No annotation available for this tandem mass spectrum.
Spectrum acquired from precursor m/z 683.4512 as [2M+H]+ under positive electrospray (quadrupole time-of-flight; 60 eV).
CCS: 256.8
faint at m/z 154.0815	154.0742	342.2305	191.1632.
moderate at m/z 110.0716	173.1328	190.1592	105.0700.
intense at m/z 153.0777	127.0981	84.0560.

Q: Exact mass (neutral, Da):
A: 341.2216
Q: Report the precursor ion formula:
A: C38H55N10O2+
Q: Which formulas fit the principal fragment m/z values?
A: 153.0777 C6H9N4O+, 127.0981 C5H11N4+, 84.0560 C3H6N3+
Q: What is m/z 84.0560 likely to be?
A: C3H6N3+
Q: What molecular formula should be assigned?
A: C19H27N5O
Q: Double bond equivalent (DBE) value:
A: 9
Q: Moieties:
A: urea, benzene ring
Q: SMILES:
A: Cc1cccc(C2(CNC(=O)NC(C)c3nncn3C)CCCC2)c1
